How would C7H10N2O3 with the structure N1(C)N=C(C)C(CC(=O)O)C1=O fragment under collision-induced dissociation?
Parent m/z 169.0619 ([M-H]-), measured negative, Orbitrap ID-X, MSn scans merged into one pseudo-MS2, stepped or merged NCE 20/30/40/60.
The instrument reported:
169.061 64 C7H9N2O3-
151.051 100 C7H7N2O2-
141.067 14 C6H9N2O2-
125.072 50 C6H9N2O-
123.056 43 C6H7N2O-
121.041 10 C6H5N2O-
110.048 46 C5H6N2O-
84.045 28 C4H6NO-
